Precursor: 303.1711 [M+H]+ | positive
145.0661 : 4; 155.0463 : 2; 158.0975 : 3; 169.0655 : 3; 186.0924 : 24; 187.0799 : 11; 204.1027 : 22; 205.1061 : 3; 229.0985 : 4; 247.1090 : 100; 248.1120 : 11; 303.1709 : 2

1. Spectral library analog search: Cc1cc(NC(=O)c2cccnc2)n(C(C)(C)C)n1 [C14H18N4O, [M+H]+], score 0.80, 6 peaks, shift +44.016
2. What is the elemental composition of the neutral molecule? C17H22N2O3
3. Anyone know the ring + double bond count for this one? 8
4. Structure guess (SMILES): CC1=C(C(=O)OC(C)(C)C)C(c2ccc(C)cc2)NC(=O)N1
5. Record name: tert-butyl 6-methyl-4-(4-methylphenyl)-2-oxo-1,2,3,4-tetrahydropyrimidine-5-carboxylate
6. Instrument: Bruker timsTOF Pro 2
7. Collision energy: 20 eV
8. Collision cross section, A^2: 177.3
